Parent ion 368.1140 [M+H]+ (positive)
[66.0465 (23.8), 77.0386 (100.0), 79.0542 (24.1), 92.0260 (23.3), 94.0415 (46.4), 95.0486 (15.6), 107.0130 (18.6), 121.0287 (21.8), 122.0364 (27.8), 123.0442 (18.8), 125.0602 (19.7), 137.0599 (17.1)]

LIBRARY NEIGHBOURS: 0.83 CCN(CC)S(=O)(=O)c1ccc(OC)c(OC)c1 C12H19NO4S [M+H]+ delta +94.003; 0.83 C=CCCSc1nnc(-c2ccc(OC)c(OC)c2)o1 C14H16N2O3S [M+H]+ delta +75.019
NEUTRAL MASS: 367.1065
FORMULA: C15H20F3NO4S
FRAGMENTS: 125.0602 C7H9O2+; 122.0364 C7H6O2+; 121.0287 C7H5O2+; 94.0415 C6H6O+; 92.0260 C6H4O+; 79.0542 C6H7+; 77.0386 C6H5+; 66.0465 C5H6+
DIAGNOSTIC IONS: 77.0386 = phenyl
SMILES: c1cc(OC)c(OC)cc1S(=O)(=O)NC1CCCC(C(F)(F)F)C1
INSTRUMENT: Bruker timsTOF Pro 2
COLLISION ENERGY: 60 eV
CCS: 178.6
